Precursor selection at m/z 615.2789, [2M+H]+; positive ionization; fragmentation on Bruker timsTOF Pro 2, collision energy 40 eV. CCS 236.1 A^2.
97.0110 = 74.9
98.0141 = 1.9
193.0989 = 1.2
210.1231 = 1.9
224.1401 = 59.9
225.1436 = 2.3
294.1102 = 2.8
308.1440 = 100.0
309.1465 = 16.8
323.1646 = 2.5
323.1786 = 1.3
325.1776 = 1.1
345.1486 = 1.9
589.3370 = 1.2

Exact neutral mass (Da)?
307.1354
So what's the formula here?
C15H21N3O2S
Predicted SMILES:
O=C1CCC(C(=O)N2CCCN(Cc3cccs3)CC2)N1
